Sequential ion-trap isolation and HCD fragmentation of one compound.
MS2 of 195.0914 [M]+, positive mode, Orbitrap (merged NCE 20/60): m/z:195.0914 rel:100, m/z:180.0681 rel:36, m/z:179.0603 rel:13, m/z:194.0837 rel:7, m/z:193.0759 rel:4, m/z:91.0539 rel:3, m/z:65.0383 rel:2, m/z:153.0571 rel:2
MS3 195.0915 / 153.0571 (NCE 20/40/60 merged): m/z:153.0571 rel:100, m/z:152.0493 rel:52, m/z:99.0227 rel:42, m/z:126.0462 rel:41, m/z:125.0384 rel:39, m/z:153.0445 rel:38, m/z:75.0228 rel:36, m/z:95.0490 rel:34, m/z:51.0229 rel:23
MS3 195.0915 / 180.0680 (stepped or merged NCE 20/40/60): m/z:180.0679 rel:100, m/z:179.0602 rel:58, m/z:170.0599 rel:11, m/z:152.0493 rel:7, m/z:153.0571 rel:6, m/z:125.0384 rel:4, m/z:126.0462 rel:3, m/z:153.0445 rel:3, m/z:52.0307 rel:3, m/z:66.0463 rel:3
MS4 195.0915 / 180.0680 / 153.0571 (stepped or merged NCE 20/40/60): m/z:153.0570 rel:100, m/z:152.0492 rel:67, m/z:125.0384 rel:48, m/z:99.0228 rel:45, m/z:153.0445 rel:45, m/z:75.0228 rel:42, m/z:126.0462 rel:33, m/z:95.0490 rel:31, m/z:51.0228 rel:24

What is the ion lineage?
C13H11N2+, minus C2H4N gives C11H7N+
C13H11N2+, minus CH3 gives C12H8N2+, minus CHN gives C11H7N+
FORMULA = C13H11N2+
SMILES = c1ccc2nc3ccccc3[n+](C)c2c1
NAME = 5-methylphenazin-5-ium
